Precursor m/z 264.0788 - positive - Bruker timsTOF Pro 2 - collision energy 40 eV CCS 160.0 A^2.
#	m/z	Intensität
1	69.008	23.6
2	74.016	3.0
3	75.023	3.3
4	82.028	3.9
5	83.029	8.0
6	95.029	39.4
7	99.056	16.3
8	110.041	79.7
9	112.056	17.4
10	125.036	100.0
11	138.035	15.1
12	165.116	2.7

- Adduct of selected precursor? [M+H]+
- Fragment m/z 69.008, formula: C2HN2O+
- Loss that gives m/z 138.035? C5H6N2O2
- Molecular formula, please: C12H10FN3O3
- Degrees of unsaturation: 9
- Groups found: amide, benzene ring, aryl fluoride
- Assigned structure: Cc1conc1NC(=O)C(=O)Nc1cccc(F)c1
